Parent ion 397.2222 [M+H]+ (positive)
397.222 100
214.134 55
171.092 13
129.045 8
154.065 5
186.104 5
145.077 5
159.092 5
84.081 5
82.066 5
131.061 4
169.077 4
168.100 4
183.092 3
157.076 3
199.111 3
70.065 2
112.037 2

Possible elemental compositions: C10H28F4N10S (-1.5 ppm), C22H36O2S2 (-1.9 ppm), C20H27F3N4O (+3.1 ppm), C13H24F4N10 (+7.0 ppm), C15H30F2N6O2S (+7.6 ppm); 65 CHNOPSFCl formulas within 10 ppm. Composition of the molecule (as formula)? C20H27F3N4O. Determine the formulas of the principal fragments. 214.134 C13H16N3+, 171.092 C11H11N2+, 129.045 C8H5N2+. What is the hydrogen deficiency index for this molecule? 8. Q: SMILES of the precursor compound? CC(C)CN(CC(F)(F)F)C(=O)CN1CCCN(c2ccccc2C#N)CC1. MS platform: Bruker timsTOF Pro 2. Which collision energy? stepped 20/40/60 eV. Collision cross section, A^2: 190.7.
